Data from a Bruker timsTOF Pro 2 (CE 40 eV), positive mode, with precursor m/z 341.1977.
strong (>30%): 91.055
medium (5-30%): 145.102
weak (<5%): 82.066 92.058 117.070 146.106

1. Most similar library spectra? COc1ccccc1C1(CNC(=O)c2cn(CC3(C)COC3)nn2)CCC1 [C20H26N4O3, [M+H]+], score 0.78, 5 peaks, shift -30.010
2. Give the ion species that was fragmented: [M+H]+
3. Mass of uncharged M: 340.1899
4. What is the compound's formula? C19H24N4O2
5. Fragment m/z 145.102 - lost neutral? C8H12N4O2
6. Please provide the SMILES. O=C(N1CCC(O)(Cn2ccnn2)C1)C1(Cc2ccccc2)CCC1
